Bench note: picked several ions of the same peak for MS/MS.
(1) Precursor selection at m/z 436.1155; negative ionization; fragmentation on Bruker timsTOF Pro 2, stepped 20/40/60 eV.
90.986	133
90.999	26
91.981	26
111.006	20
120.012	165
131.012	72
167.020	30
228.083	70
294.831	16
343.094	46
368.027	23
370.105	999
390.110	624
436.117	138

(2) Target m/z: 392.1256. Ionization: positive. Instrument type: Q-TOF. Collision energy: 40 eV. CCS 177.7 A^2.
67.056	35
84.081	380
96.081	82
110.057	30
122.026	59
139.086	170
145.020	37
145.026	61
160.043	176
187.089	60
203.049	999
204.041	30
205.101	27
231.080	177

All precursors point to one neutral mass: 391.1173 from 436.1155 as [M+HCOO]-; 391.1183 from 392.1256 as [M+H]+.
Q: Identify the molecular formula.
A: C16H20F3N3O3S
Q: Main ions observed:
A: from the [M+HCOO]- precursor, 390.110 C16H19F3N3O3S-, 370.105 C16H18F2N3O3S-, 131.012 C6H2F3-, 120.012 C3H6NO2S-, 90.986 C2H3O2S-
Q: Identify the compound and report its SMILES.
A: O=C(NCc1c(F)cc(F)cc1F)N1CCC(N2CCCS2(=O)=O)CC1
